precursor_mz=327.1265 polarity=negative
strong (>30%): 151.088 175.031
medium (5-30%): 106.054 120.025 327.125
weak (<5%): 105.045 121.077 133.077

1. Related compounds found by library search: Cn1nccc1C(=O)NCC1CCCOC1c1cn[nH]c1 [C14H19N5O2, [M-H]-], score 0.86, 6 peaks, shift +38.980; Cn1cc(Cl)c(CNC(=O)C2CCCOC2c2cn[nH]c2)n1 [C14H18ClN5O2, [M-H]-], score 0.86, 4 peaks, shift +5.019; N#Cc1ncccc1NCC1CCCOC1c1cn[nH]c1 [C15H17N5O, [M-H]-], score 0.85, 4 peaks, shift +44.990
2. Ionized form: [M-H]-
3. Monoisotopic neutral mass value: 328.1336
4. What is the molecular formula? C17H17FN4O2
5. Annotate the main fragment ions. 175.031 C9H4FN2O-, 151.088 C8H11N2O-, 106.054 C6H6N2-
6. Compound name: (2R,3R)-N-[(4-cyano-3-fluorophenyl)methyl]-2-(1H-pyrazol-4-yl)oxane-3-carboxamide
7. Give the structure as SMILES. C(NC(=O)C1CCCOC1c1cn[nH]c1)c1ccc(C#N)c(F)c1
8. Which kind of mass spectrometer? Bruker timsTOF Pro 2
9. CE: stepped 20/40/60 eV
10. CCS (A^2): 184.0
